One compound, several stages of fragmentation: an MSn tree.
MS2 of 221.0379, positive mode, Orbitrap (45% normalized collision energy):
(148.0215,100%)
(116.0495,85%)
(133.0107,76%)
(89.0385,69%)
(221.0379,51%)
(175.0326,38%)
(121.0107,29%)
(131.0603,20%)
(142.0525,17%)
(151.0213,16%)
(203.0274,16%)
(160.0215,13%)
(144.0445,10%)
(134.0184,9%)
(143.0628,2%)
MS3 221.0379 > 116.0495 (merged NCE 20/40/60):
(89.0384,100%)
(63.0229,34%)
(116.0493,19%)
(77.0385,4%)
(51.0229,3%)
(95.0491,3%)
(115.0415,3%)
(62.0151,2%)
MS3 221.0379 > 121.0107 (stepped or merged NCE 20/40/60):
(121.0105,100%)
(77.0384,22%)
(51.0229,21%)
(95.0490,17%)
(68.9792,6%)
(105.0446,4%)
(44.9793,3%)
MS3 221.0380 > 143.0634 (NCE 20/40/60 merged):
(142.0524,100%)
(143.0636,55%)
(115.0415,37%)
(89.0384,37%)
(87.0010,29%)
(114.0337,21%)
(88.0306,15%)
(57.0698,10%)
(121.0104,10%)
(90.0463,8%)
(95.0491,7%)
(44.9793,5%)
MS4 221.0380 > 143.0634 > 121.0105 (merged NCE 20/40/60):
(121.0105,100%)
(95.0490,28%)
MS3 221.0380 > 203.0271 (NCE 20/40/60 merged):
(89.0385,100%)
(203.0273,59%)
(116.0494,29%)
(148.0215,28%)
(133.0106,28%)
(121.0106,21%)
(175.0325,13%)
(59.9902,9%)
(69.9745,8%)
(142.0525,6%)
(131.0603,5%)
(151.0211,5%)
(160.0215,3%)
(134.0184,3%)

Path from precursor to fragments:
C10H9N2O2S+ -(H2O)-> C10H7N2OS+
adduct	[M+H]+
formula	C10H8N2O2S
smiles	Nc1nc(C(=O)O)c(-c2ccccc2)s1
